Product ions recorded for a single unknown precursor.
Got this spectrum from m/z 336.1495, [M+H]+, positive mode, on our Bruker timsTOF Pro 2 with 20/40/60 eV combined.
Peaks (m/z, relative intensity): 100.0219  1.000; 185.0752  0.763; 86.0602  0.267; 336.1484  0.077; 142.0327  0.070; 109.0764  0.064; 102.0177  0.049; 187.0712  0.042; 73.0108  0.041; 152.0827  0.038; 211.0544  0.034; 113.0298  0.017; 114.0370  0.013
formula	C15H21N5O2S
groups	urea; morpholine; pyrazole; thiazole
smiles	c1cnn(C)c1CCNC(=O)N1CCOCC1c1nc(C)cs1
name	3-(4-methyl-1,3-thiazol-2-yl)-N-[2-(1-methyl-1H-pyrazol-5-yl)ethyl]morpholine-4-carboxamide
